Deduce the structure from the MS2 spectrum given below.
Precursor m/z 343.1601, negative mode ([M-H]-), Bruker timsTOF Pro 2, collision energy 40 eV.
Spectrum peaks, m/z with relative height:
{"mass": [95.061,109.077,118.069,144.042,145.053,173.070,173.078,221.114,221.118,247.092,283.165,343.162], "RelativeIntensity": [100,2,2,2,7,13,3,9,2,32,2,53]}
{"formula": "C18H24N4OS", "smiles": "Cc1ccc(CN2CCSCC2)cc1NC(=O)c1cnn(C)c1C"}
